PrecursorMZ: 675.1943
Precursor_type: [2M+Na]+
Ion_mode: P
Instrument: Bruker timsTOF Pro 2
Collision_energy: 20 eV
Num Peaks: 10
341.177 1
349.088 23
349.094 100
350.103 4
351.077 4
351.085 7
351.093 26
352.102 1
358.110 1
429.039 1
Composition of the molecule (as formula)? C15H19ClN2O4.
